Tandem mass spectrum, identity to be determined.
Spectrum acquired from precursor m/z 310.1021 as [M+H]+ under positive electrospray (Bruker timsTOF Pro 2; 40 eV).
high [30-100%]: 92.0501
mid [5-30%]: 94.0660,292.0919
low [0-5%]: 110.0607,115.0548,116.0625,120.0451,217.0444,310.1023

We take [M+H]+, so the intact neutral weighs 310.1021 - 1.0073 = 309.0948 Da.
Even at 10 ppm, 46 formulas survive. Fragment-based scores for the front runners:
C11H14F3N3O4 +3.8 ppm, 100%
C17H15N3OS +4.0 ppm, 100%
C13H15N3O6 -4.1 ppm, 100%
C9H11F4N7O -4.2 ppm, 100%
C14H11N7O2 -8.4 ppm, 100%
Tie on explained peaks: C17H15N3OS vs C13H15N3O6. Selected C17H15N3OS at +4.0 ppm, RDBE 12.
Working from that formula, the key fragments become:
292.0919 C17H14N3S+, loss of water (H2O)
217.0444 C11H9N2OS+, loss of C6H7N
120.0451 C7H6NO+, loss of C10H10N2S
94.0660 C6H8N+, loss of C11H8N2OS
92.0501 C6H6N+, loss of C11H10N2OS
Parts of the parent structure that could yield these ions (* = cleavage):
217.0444 *C(=O)Nc1nc(C)c(-c2ccccc2)s1
120.0451 *C(=O)c1cccc(C)n1
94.0660 *c1cccc(C)n1
92.0501 *c1cccc(C)n1
Hence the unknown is Cc1cccc(C(=O)Nc2nc(C)c(-c3ccccc3)s2)n1, corresponding to C17H15N3OS.
